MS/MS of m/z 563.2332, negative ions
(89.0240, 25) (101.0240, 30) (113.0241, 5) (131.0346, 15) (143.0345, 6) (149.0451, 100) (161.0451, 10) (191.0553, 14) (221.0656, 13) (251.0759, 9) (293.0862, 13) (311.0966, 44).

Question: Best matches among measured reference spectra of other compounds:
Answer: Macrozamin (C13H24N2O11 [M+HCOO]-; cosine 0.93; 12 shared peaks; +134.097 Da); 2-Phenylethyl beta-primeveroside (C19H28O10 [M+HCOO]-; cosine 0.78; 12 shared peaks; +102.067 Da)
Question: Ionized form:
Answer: [M+HCOO]-
Question: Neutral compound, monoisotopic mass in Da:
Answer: 518.2363
Question: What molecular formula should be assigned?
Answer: C24H38O12
Question: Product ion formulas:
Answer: 311.0966 C11H19O10-; 149.0451 C5H9O5-; 131.0346 C5H7O4-; 101.0240 C4H5O3-; 89.0240 C3H5O3-
Question: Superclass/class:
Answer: Terpene glycosides
Question: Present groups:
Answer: ketone, alcohol, glycoside
Question: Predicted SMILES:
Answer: CC(=O)C=C=C1C(C)(C)CC(O)CC1(C)OC1OC(COC2OCC(O)(CO)C2O)C(O)C(O)C1O
Question: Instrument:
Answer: Orbitrap ID-X
Question: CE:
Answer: NCE 20%
